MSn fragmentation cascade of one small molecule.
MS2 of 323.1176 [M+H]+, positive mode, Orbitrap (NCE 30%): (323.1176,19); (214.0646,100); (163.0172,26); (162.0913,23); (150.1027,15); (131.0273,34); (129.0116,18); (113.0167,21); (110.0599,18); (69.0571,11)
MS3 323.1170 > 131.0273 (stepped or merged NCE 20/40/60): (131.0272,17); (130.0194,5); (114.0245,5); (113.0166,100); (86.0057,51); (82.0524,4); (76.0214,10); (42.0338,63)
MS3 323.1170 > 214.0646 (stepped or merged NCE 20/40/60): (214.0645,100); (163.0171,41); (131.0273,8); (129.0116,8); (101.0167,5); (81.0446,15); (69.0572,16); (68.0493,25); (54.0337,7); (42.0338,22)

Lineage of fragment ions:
C14H19N4O3S+ -(C6H7NO)-> C8H12N3O2S+
FORMULA: C14H18N4O3S
SMILES: Cc1ccc(OC2CCN(S(=O)(=O)c3cn(C)cn3)C2)nc1
